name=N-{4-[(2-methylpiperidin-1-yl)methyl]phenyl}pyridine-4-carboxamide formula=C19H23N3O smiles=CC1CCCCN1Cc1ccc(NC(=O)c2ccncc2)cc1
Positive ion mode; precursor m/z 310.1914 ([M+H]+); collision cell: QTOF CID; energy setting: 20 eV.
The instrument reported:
# 0-5%
106.0288 [C6H4NO+]
# 5-30%
310.1916 [C19H24N3O+], 107.0498, 100.1125 [C6H14N+]
# 30-100%
211.0873 [C13H11N2O+]
CCS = 185.4
